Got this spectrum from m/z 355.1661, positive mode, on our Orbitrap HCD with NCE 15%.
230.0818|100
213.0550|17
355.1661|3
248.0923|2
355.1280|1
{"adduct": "[M+H]+", "formula": "C20H22N2O4", "fragments": "230.0818 C13H12NO3+, 213.0550 C13H9O3+", "class": "Benzene and substituted derivatives / Biphenyls and derivatives", "smiles": "NC(=O)c1cccc(-c2cc(OC(=O)NC3CCCCC3)ccc2O)c1"}
